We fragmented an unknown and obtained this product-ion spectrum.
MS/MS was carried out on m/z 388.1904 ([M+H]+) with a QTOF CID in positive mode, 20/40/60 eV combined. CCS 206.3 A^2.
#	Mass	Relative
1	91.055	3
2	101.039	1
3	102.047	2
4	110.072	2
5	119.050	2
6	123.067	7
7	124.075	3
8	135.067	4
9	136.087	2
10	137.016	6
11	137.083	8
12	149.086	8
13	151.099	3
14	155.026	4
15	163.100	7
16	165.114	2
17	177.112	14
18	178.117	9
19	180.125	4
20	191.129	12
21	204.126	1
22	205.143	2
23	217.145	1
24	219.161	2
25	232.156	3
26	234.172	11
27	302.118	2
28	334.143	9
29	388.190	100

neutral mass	387.1826
precursor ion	C20H27ClN5O+
fragments	334.143 C16H21ClN5O+; 234.172 C12H20N5+; 191.129 C10H15N4+; 177.112 C9H13N4+; 137.083 C6H9N4+
diagnostic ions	91.055 = benzyl/tropylium
formula	C20H26ClN5O
rdbe	10
smiles	OCC(c1ccc(Cl)cc1)N1CCN(c2cc(NCC3CC3)ncn2)CC1
name	2-(4-chlorophenyl)-2-(4-{6-[(cyclopropylmethyl)amino]pyrimidin-4-yl}piperazin-1-yl)ethan-1-ol
